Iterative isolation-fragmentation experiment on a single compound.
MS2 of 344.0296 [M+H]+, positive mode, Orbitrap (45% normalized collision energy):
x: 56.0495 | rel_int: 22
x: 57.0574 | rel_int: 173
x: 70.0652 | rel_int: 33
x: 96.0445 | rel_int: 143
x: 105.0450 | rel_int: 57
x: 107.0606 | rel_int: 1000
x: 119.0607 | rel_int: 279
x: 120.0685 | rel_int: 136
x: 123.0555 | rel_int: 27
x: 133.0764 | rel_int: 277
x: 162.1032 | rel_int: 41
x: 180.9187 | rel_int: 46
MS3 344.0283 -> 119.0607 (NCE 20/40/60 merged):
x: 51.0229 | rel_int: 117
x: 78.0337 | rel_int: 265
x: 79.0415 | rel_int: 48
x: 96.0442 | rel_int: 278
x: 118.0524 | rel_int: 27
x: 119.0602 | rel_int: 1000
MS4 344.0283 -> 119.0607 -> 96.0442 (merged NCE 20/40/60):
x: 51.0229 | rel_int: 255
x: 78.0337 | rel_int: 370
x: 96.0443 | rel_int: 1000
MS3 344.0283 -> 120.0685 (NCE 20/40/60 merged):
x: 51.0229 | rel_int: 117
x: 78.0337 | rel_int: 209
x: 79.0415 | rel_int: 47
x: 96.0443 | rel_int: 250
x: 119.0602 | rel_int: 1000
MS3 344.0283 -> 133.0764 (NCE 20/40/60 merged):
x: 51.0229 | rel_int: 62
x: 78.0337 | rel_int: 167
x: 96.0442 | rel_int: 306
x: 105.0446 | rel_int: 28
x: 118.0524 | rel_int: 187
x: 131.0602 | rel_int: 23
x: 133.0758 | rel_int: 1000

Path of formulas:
C13H15ClN3O2S2+ -(C6H8ClNO2S2)-> C7H7N2+
C13H15ClN3O2S2+ -(C6H7ClNO2S2)-> C7H8N2+
C13H15ClN3O2S2+ -(C5H6ClNO2S2)-> C8H9N2+
Formula: C13H14ClN3O2S2
Smiles: CN(C1CN(c2ccccn2)C1)S(=O)(=O)c1ccc(Cl)s1
Name: 5-chloro-N-methyl-N-[1-(pyridin-2-yl)azetidin-3-yl]thiophene-2-sulfonamide
